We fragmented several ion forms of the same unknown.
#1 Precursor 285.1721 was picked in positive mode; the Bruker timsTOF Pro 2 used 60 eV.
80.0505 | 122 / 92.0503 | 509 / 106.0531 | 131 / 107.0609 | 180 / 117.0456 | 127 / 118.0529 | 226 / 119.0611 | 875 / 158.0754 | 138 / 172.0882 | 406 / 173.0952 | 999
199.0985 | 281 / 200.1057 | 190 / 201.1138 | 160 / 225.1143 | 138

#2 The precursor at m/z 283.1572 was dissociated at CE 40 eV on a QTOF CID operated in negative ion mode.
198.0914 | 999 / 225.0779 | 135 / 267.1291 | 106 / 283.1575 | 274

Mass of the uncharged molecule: 284.1648 from 285.1721 as [M+H]+; 284.1645 from 283.1572 as [M-H]-.
formula	C16H20N4O
fragments	from the [M+H]+ precursor, 201.1138 C11H13N4+; 199.0985 C11H11N4+; 172.0882 C10H10N3+; 158.0754 C11H10O+; 92.0503 C6H6N+
smiles	CC(C)(C)C(=O)Nc1cccc(-c2nc(C3CC3)n[nH]2)c1
